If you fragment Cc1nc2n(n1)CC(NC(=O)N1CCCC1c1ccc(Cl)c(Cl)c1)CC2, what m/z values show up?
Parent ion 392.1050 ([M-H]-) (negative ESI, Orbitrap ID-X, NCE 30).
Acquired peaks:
|Ion m/z|Rel. Int.|
|:-:|:-:|
|177.0775|100|
|144.9612|64|
|41.9981|50|
|214.0189|25|
|392.1054|13|
|134.0719|12|
